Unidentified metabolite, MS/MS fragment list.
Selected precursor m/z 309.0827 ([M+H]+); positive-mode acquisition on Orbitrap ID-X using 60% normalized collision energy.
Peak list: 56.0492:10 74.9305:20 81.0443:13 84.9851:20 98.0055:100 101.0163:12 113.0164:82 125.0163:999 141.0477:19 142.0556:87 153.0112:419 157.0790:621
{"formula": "C13H16N4OS2", "smiles": "CC(C)(C)c1csc(NC(=O)CSc2ncccn2)n1", "name": "N-(4-tert-butyl-1,3-thiazol-2-yl)-2-(2-pyrimidinylsulfanyl)acetamide"}
